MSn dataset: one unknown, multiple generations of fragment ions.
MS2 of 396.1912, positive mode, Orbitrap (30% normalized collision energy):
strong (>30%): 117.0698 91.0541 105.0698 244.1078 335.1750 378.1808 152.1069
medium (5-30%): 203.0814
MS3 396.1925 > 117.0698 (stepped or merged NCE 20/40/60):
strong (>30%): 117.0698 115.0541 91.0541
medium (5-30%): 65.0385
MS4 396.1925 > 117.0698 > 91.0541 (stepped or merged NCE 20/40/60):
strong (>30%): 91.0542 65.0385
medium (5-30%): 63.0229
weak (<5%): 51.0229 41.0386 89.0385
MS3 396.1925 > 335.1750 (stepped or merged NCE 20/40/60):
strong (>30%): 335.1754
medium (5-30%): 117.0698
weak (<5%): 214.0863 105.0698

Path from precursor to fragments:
C22H26N3O4+ -(C13H17N3O4)-> C9H9+ -(C2H2)-> C7H7+
C22H26N3O4+ -(CH3NO2)-> C21H23N2O2+
Adduct: [M+H]+
Formula: C22H25N3O4
Smiles: O=C(CC1NC(=O)N(CCc2ccccc2)C1=O)NC(CO)Cc1ccccc1
